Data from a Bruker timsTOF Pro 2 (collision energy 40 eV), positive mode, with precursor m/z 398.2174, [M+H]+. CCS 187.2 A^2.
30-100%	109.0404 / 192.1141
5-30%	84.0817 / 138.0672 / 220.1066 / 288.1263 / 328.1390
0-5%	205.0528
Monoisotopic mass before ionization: 397.2089
Write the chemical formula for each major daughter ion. 288.1263 C14H15FN5O+, 220.1066 C9H13F3N3+, 192.1141 C10H14N3O+, 109.0404 C5H5N2O+, 84.0817 C5H10N+
m/z 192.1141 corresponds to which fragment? C10H14N3O+
The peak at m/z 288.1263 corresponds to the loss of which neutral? C5H12F2
Deduce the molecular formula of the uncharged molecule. C19H26F3N5O
Substructures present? amide; piperidine; pyrazole; trifluoromethyl
Write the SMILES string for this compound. c1(C(=O)N2CCCC(n3ccc(C(F)(F)F)n3)C2)cc(C)nn1C(CC)CC
Proper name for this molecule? 1-[3-methyl-1-(pentan-3-yl)-1H-pyrazole-5-carbonyl]-3-[3-(trifluoromethyl)-1H-pyrazol-1-yl]piperidine
